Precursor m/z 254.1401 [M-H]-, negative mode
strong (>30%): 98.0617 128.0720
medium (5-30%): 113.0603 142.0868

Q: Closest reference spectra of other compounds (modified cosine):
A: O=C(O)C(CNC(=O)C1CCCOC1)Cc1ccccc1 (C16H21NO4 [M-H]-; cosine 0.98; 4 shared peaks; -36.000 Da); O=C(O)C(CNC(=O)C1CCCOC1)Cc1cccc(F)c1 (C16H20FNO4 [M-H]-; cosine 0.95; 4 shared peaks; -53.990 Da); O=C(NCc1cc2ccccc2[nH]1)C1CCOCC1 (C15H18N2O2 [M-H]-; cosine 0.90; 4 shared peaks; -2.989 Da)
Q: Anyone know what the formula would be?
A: C13H21NO4
Q: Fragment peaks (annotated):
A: 142.0868 C7H12NO2-, 128.0720 C6H10NO2-, 98.0617 C5H8NO-
Q: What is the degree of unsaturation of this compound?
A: 4
Q: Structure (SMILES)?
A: O=C(O)C(CNC(=O)C1CCCOC1)CC1CC1
Q: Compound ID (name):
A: 2-(cyclopropylmethyl)-3-[(oxan-3-yl)formamido]propanoic acid
Q: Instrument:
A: Bruker timsTOF Pro 2
Q: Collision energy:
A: 40 eV
Q: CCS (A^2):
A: 167.3
